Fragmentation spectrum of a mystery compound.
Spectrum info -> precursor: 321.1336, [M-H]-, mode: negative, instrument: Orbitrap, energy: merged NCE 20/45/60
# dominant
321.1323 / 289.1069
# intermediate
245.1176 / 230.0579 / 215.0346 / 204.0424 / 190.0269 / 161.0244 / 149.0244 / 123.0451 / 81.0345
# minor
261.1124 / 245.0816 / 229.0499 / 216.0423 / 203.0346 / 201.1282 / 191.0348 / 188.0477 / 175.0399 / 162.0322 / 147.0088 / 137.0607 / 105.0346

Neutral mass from [M-H]-: 321.1336 + 1.0073 = 322.1409 Da.
17 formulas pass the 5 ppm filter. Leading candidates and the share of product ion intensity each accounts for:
C11H23N4O5P +0.8 ppm, 87%
C15H24F2O3S -1.7 ppm, 86%
C17H22O6 -2.4 ppm, 92%
C10H19FN6O5 +2.4 ppm, 89%
Formula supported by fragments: C17H22O6, -2.4 ppm, RDBE 7.
Interpretation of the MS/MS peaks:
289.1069 C16H17O5-, loss of methanol (CH4O)
245.1176 C15H17O3-, loss of C2H4O3
245.0816 C14H13O4-, loss of C3H8O2
Bond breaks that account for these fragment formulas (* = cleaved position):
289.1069 *C1CCCC(C)OC(=O)Cc2cc(O)cc(O)c2C(=O)C1
Annotated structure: 11-beta-methoxycurvularin (C17H22O6), COC1CCCC(C)OC(=O)Cc2cc(O)cc(O)c2C(=O)C1
What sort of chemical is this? Phenylpropanoids and polyketides > Macrolides and analogues
